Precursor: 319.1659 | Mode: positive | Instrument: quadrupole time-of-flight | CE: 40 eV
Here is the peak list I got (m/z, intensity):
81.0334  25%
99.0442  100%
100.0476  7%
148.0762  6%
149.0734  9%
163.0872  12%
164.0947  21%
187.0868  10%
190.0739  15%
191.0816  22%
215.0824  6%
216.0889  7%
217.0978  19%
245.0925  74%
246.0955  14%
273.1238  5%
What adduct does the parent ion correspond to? [M+H]+
Which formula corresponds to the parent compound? C17H22N2O4
Enter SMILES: CCOC(=O)C1(C(=O)Nc2ccc3c(c2)N(C)CCO3)CCC1
Name: ethyl 1-[(4-methyl-3,4-dihydro-2H-1,4-benzoxazin-6-yl)carbamoyl]cyclobutane-1-carboxylate
